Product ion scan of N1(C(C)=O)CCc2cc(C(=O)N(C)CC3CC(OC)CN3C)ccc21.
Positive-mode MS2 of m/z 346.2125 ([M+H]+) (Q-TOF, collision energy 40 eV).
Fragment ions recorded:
tall (> 30 %):
188.072	146.061
medium (5–30 %):
128.108	118.066
short (≤ 5 %):
96.081
